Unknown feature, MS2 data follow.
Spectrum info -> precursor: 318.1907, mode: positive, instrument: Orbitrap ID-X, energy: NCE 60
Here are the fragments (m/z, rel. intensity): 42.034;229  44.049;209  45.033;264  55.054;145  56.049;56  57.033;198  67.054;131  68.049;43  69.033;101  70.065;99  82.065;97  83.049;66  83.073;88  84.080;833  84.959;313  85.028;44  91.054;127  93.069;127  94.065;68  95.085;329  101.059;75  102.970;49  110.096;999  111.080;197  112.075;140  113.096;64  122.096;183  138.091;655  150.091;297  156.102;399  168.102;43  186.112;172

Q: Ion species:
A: [M+H]+
Q: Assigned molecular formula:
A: C15H27NO6
Q: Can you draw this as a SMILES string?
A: C(C)(C)(C)OC(=O)N1CCCC1C(OCOC)C(C)C(=O)O
Q: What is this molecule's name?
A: Monomethyl auristatin E intermediate-2
